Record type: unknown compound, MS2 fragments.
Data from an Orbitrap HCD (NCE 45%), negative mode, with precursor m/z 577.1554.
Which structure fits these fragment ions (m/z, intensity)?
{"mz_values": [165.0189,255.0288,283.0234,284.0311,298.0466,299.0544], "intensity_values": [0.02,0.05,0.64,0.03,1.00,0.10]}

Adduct [M-H]- -> M = 577.1554 + 1.0073 = 578.1627 Da
5 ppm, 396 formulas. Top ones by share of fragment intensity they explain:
C25H31F4N2O5PS -0.1 ppm, 100%
C24H34Cl2FN4O5P -0.2 ppm, 100%
C32H32ClO6P +0.3 ppm, 100%
C26H25F3N4O8 +0.4 ppm, 100%
C27H30O14 -1.5 ppm, 100%
Candidate C27H30O14 preferred (-1.5 ppm, RDBE 13); candidates such as C32H32ClO6P achieve the same coverage only with more heteroatom kinds.
My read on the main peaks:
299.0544 C16H11O6-, loss of C11H18O8
298.0466 C16H10O6-, loss of C11H19O8
284.0311 C15H8O6-, loss of C12H21O8
283.0234 C15H7O6-, loss of C12H22O8
255.0288 C14H7O5-, loss of C13H22O9
Correct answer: COc1cc(O)c2c(=O)c(OC3OC(CO)C(O)C3OC3OC(C)C(O)C(O)C3O)c(-c3ccc(O)cc3)oc2c1 with formula C27H30O14
